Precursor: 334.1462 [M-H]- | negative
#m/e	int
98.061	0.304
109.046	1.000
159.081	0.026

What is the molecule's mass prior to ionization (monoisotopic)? 335.1533. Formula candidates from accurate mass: C18H22FNO4 (+0.6 ppm), C8H20F3N7O4 (+1.8 ppm), C13H23ClFN5O2 (+3.1 ppm); 41 CHNOPSFCl formulas within 10 ppm. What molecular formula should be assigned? C18H22FNO4. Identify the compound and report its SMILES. O=C(O)C1(C(=O)N2CCC(O)(Cc3ccccc3F)CC2)CCC1. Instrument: Bruker timsTOF Pro 2. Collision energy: 40 eV. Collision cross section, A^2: 178.8.
